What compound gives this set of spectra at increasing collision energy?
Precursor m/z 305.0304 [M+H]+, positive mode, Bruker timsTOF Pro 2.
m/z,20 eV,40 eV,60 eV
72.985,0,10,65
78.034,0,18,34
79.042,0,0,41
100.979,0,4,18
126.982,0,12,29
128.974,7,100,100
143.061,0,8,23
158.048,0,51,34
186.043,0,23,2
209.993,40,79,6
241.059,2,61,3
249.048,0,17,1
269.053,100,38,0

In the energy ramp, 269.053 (C12H8F3N2O2+) starts as the base peak and 128.974 (C5H2ClO2+) ends as it.
Q: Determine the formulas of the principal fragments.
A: 269.053 C12H8F3N2O2+; 249.048 C12H7F2N2O2+; 241.059 C11H8F3N2O+; 209.993 C7H4ClF3NO+; 186.043 C10H6N2O2+; 158.048 C9H6N2O+; 143.061 C9H7N2+; 128.974 C5H2ClO2+
Q: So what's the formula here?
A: C12H8ClF3N2O2
Q: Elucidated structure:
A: O=C(c1ccc(Cl)o1)N(CC(F)(F)F)c1ccccn1
